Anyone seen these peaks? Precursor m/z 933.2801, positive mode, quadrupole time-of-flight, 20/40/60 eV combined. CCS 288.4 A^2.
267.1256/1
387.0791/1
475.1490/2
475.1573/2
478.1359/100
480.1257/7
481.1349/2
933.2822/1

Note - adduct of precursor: [2M+Na]+
Molecular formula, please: C22H25N5O2S2
Compute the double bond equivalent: 13
Identify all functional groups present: amide, thioether, benzene ring, morpholine, thiophene
Which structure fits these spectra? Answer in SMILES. N1(C(=O)CSc2nnc(N3CCOCC3)n2Cc2ccccc2)CCc2sccc2C1
